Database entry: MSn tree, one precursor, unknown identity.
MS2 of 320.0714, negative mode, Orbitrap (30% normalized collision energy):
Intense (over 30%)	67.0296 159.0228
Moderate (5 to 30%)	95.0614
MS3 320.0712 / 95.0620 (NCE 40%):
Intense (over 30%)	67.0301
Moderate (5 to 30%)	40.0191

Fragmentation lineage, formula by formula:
C14H14N3O4S-, minus C9H7NO4S gives C5H7N2-
{"adduct": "[M-H]-", "formula": "C14H15N3O4S", "smiles": "c12ccccc1N(S(=O)(=O)c1ccnn1CC)C(C(=O)O)C2", "name": "1-[(1-ethyl-1H-pyrazol-5-yl)sulfonyl]-2,3-dihydro-1H-indole-2-carboxylic acid"}
